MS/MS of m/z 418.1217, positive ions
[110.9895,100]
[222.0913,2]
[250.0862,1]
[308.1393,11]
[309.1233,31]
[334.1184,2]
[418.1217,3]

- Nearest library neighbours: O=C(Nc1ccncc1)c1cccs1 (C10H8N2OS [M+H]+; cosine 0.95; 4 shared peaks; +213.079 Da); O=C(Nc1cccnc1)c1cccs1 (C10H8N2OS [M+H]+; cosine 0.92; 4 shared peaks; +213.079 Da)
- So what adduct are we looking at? [M+H]+
- Monoisotopic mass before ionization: 417.1147
- What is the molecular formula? C23H19N3O3S
- Predicted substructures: amide, methoxy, benzene ring, thiophene
- Which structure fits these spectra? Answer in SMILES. COc1ccc(-c2c(NC(=O)c3cccs3)n(-c3ccccc3)nc(C)c2=O)cc1
- Instrument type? Orbitrap ID-X
- Which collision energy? 45% (normalized)
